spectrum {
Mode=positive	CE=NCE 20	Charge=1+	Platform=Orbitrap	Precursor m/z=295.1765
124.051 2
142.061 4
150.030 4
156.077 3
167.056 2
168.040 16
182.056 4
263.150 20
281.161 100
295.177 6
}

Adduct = [M+H]+
Formula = C14H22N4O3
Smiles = COC(=O)c1cc(NC(=O)NCC2(C(C)C)CC2)n(C)n1
Name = methyl 1-methyl-5-[({[1-(propan-2-yl)cyclopropyl]methyl}carbamoyl)amino]-1H-pyrazole-3-carboxylate
